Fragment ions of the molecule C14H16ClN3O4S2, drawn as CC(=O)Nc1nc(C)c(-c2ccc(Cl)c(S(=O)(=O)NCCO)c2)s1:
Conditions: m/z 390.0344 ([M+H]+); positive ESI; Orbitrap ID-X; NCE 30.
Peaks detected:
strong (>30%): 348.0246 [C12H15ClN3O3S2+]
medium (5-30%): 223.0095 390.0359 [C14H17ClN3O4S2+]
weak (<5%): 44.0494 [C2H6N+] 224.0179 265.0203 [C12H10ClN2OS+] 372.0250 [C14H15ClN3O3S2+]
